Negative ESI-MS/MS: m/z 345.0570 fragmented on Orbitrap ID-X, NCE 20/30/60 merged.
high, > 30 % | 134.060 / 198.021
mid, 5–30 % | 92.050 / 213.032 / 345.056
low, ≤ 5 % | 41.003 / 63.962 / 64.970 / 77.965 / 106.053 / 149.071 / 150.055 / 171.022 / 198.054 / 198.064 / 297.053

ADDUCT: [M-H]-
FORMULA: C13H18N2O5S2
FRAGMENTS: 213.032 C8H9N2O3S-; 198.021 C8H8NO3S-; 134.060 C8H8NO-; 92.050 C6H6N-; 77.965 NO2S-
RDBE: 6
SMILES: CSCCC(NS(=O)(=O)c1ccc(NC(C)=O)cc1)C(=O)O
